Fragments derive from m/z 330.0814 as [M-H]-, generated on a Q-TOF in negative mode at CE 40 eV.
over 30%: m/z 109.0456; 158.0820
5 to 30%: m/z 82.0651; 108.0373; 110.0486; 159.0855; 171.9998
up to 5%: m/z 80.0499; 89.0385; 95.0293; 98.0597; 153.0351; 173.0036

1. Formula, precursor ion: C14H17FNO5S-
2. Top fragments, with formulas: 171.9998 C7H5FO2S-; 158.0820 C7H12NO3-; 109.0456 C7H6F-
3. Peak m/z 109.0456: C7H6F-
4. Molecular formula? C14H18FNO5S
5. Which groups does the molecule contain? carboxylic acid, methoxy, sulfonamide, benzene ring, pyrrolidine, aryl fluoride
6. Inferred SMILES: COCC1(C(=O)O)CCCN1S(=O)(=O)Cc1cccc(F)c1
